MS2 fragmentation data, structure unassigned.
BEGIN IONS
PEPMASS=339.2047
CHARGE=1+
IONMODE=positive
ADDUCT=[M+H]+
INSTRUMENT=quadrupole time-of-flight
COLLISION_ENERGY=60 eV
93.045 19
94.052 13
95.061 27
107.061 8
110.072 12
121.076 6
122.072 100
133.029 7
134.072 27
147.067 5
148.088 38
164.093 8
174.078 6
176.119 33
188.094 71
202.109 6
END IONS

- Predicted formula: C17H22N8
- Best-matching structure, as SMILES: Cc1ccc(N2CCCC(N(C)c3ncnc4c3cnn4C)C2)nn1
